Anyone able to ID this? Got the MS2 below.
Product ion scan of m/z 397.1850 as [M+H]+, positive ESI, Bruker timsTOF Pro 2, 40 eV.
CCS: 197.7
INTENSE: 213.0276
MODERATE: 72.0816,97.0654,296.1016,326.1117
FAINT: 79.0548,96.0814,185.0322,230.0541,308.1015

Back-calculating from [M+H]+, 397.1850 - 1.0073 yields a neutral mass of 396.1777 Da.
Of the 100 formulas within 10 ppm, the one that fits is C19H23F3N4O2 (+1.0 ppm, RDBE 9).
Can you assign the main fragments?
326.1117 C15H15F3N3O2+, loss of pyrrolidine (C4H9N)
296.1016 C14H13F3N3O+, loss of C5H11NO
230.0541 C9H7F3N3O+, loss of C10H17NO
213.0276 C9H4F3N2O+, loss of C10H20N2O
97.0654 C6H9O+, loss of C13H15F3N4O
72.0816 C4H10N+, loss of C15H14F3N3O2
The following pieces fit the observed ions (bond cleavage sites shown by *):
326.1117 *C1(CNC(=O)c2ccc3nc(C(F)(F)F)cn3c2)CCOCC1
230.0541 *NC(=O)c1ccc2nc(C(F)(F)F)cn2c1
213.0276 *C(=O)c1ccc2nc(C(F)(F)F)cn2c1
97.0654 *CC1(*)CCOCC1
The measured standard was N-{[4-(pyrrolidin-1-yl)oxan-4-yl]methyl}-2-(trifluoromethyl)imidazo[1,2-a]pyridine-6-carboxamide (C19H23F3N4O2), SMILES O=C(NCC1(N2CCCC2)CCOCC1)c1ccc2nc(C(F)(F)F)cn2c1.
